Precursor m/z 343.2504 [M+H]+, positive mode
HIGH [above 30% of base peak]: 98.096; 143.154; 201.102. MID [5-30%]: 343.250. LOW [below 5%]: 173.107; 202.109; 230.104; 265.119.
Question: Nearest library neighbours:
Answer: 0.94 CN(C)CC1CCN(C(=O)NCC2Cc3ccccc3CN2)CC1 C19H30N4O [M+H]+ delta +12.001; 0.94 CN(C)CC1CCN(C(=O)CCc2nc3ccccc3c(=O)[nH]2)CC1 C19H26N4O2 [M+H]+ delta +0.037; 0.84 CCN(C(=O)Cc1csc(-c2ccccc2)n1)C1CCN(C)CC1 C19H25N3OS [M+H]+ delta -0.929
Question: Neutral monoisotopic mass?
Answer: 342.2420
Question: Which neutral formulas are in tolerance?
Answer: C17H31FN4O2 (+0.1 ppm), C10H31FN10S (-1.9 ppm), C20H30N4O (+3.4 ppm), C20H38S2 (+4.8 ppm); 9 CHNOPSFCl formulas within 5 ppm
Question: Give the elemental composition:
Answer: C20H30N4O
Question: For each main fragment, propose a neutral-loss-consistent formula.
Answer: 201.102 C12H13N2O+, 143.154 C8H19N2+, 98.096 C6H12N+
Question: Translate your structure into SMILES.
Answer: CN(C)CC1CCN(C(=O)C(C)(C)Cc2nc3ccccc3[nH]2)CC1
Question: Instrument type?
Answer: Orbitrap ID-X
Question: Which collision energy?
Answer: NCE 20
